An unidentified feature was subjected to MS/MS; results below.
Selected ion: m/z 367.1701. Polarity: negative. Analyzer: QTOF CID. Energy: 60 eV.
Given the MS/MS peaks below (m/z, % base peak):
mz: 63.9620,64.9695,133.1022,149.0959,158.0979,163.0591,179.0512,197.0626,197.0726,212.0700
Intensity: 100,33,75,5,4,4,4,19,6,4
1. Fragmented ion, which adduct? [M-H]-
2. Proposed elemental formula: C18H28N2O4S
3. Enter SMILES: Cc1cc(C)c(C)c(S(=O)(=O)NCC(=O)N2CC(C)OC(C)C2)c1C
